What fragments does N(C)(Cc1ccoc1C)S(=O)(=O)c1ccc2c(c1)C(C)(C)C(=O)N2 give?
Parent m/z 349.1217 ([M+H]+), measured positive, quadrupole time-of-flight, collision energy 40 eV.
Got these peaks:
(95.0492) 49 <C6H7O+>
(115.0535) 20 <C9H7+>
(117.0563) 13
(117.0592) 19
(132.0817) 96 <C9H10N+>
(160.0771) 20
(161.0854) 15
(176.0699) 100
Ion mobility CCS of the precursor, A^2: 181.2
